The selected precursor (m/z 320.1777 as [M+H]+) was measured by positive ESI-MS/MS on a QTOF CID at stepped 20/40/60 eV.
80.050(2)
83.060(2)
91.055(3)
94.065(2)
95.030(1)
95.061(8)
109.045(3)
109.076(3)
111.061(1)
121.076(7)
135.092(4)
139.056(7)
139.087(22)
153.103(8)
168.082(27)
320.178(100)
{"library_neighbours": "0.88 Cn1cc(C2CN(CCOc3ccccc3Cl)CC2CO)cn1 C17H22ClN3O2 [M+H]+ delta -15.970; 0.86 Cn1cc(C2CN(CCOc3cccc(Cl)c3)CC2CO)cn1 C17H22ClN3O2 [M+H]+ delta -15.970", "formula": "C17H22FN3O2", "precursor_ion": "C17H23FN3O2+", "fragments": "168.082 C9H11FNO+; 153.103 C8H13N2O+; 139.087 C7H11N2O+; 139.056 C8H8FO+; 135.092 C8H11N2+; 121.076 C7H9N2+; 95.061 C5H7N2+", "diagnostic_ions": "109.045 = fluorobenzyl", "smiles": "C(COc1ccccc1F)N1CC(CO)C(c2cnn(C)c2)C1"}
